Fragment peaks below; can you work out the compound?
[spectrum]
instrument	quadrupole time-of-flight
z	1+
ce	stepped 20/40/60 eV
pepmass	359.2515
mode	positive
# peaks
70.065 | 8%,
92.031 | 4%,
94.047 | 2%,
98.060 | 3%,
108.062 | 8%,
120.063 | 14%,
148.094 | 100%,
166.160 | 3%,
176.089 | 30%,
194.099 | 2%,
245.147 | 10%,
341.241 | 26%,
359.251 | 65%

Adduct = [M+H]+
Precursor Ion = C19H33F2N2O2+
Fragments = 341.241 C19H31F2N2O+; 245.147 C12H19F2N2O+; 176.089 C8H12F2NO+; 148.094 C7H12F2N+; 120.063 C5H8F2N+
Diagnostic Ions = 70.065 = pyrrolinium (proline/pyrrolidine immonium)
Formula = C19H32F2N2O2
Smiles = O=C(C1CCCN(CC(F)F)C1)N1CCCC1C1CCCCC1(C)O
